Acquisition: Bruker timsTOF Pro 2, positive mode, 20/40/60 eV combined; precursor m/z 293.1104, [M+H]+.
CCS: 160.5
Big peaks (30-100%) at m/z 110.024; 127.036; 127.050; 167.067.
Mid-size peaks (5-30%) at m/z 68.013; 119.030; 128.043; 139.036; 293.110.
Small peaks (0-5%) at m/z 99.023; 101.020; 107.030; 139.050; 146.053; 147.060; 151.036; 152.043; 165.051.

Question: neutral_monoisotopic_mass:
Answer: 292.1023
Question: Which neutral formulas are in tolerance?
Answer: C15H14F2N2O2 (+2.7 ppm), C9H16F4N2O4 (-5.1 ppm), C10H17FN4O3S (+8.8 ppm); 37 CHNOPSFCl formulas within 10 ppm
Question: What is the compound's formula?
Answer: C15H14F2N2O2
Question: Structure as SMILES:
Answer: Cc1ocnc1C(=O)NCC1(c2ccc(F)cc2F)CC1
Question: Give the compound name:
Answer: N-{[1-(2,4-difluorophenyl)cyclopropyl]methyl}-5-methyl-1,3-oxazole-4-carboxamide
